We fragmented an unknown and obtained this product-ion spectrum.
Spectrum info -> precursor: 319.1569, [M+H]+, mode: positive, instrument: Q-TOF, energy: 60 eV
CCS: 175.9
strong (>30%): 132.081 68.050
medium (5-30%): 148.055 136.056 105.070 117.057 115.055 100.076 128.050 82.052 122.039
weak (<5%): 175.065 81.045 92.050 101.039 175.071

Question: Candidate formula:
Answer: C16H19FN4O2
Question: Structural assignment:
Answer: n1(-c2ccccc2F)ncc(NC(=O)C2CC(OC)CN2)c1C
